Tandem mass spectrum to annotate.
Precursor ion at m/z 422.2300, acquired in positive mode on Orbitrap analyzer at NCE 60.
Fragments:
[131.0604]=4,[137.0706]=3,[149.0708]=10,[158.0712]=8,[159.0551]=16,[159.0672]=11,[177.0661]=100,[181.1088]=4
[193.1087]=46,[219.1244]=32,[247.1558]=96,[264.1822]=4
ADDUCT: [M+H]+
FORMULA: C22H27N7O2
SMILES: Cc1nc2c(C(=O)NC3CCCN(c4cc(N5CCOCC5)ncn4)C3)cccc2[nH]1
